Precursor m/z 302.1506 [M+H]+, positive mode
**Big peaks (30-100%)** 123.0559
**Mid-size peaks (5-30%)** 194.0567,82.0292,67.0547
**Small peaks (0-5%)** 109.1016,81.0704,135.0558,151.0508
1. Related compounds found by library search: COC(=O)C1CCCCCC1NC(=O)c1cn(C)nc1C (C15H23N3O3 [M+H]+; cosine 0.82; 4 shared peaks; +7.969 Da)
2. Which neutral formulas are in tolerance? C16H19N3O3 (+2.3 ppm), C10H20N7O2P (+5.7 ppm), C11H25F2N3S2 (-8.2 ppm); 30 CHNOPSFCl formulas within 10 ppm
3. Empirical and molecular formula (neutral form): C16H19N3O3
4. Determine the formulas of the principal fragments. 194.0567 C8H8N3O3+, 123.0559 C6H7N2O+, 109.1016 C8H13+, 82.0292 C4H4NO+, 67.0547 C5H7+
5. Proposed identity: N-[2-(cyclohex-1-en-1-yl)ethyl]-2-{2-oxo-2H,3H-[1,3]oxazolo[4,5-b]pyridin-3-yl}acetamide
6. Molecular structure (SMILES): O=C(Cn1c(=O)oc2cccnc21)NCCC1=CCCCC1
7. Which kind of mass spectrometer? Bruker timsTOF Pro 2
8. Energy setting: 40 eV
9. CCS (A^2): 170.0
